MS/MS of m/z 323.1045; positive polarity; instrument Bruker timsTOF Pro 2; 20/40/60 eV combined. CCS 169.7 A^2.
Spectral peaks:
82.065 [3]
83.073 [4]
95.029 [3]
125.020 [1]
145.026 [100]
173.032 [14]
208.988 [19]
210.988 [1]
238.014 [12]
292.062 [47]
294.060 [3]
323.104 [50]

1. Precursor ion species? [M+H]+
2. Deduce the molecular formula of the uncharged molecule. C13H17F3N2O2S
3. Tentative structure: CNC1CCCN(S(=O)(=O)c2cccc(C(F)(F)F)c2)C1
4. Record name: N-methyl-1-[3-(trifluoromethyl)benzenesulfonyl]piperidin-3-amine
